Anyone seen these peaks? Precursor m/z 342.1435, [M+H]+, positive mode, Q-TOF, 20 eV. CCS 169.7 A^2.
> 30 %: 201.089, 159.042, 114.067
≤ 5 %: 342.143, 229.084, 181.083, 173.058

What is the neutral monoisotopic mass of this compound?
341.1351
Proposed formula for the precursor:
C16H19F3N3O2+
Assigned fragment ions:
201.089 C11H12F3+; 159.042 C8H6F3+; 114.067 C4H8N3O+
Fragment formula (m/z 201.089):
C11H12F3+
Which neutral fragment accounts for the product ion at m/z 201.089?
C5H7N3O2
Molecular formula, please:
C16H18F3N3O2
Rings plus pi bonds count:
8
Groups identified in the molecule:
amide, benzene ring, trifluoromethyl
Structure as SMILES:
CCC(Cc1ccc(C(F)(F)F)cc1)C(=O)NC(C)c1ncon1
